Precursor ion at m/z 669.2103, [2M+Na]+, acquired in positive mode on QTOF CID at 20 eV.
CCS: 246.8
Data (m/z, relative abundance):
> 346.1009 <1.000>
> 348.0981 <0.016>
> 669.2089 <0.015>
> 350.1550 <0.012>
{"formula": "C15H18FN3O2S"}
